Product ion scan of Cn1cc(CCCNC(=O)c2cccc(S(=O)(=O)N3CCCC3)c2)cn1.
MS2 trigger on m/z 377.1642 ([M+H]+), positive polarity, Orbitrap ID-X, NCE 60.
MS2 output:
65.038	9
70.065	16	C4H8N+
95.060	8	C5H7N2+
105.033	100	C7H5O+
120.021	11
121.028	39
162.092	9	C10H12NO+
168.996	31	C7H5O3S+
